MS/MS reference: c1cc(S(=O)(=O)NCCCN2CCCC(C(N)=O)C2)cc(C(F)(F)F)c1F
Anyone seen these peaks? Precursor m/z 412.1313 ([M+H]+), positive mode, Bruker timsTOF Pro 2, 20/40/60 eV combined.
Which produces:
412.133 100
367.111 32
226.979 16
98.097 13
163.017 12
152.108 11
395.106 9
140.108 8
191.023 7
256.006 5
84.082 5
96.081 2
